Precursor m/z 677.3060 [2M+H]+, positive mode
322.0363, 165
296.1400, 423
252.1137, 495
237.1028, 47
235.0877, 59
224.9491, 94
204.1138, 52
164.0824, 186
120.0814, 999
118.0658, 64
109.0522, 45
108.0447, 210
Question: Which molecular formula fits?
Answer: C17H18N6O2
Question: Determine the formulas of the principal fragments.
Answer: 237.1028 C15H13N2O+; 235.0877 C15H11N2O+; 120.0814 C8H10N+; 118.0658 C8H8N+; 109.0522 C4H5N4+; 108.0447 C6H6NO+
Question: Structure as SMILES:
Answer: Cc1nnnn1C(Cc1ccccc1)C(=O)NCc1cccc(=O)[nH]1
Question: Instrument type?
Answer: Bruker timsTOF Pro 2
Question: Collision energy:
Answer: 60 eV
Question: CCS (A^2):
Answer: 247.0
